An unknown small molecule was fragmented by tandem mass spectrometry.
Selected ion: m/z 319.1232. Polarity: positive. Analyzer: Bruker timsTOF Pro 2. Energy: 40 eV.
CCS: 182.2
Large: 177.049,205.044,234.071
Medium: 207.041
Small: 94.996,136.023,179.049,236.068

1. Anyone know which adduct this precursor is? [M+H]+
2. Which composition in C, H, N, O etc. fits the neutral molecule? C15H18N4O2S
3. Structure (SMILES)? Cc1nc(C)c2c(C)c(C(=O)NCC(=O)NC3CC3)sc2n1
4. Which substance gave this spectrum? N-cyclopropyl-2-({2,4,5-trimethylthieno[2,3-d]pyrimidin-6-yl}formamido)acetamide
